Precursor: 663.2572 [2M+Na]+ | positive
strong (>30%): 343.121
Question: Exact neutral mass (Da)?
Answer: 320.1336
Question: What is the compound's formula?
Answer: C17H18F2N2O2
Question: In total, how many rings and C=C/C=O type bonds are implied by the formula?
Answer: 9
Question: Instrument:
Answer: Bruker timsTOF Pro 2
Question: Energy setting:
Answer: 20/40 eV combined
Question: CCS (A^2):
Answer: 264.7
